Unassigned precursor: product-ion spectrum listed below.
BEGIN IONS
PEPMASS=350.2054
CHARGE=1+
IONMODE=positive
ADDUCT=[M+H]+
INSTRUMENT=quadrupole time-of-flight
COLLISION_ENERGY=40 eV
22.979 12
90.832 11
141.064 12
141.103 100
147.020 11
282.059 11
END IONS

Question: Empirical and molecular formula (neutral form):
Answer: C16H26F3N3O2
Question: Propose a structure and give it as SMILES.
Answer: CC(=O)NC1CCC(NC2CCC(C(F)(F)F)N(C(C)=O)C2)CC1
Question: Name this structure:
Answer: N-(4-{[1-acetyl-6-(trifluoromethyl)piperidin-3-yl]amino}cyclohexyl)acetamide
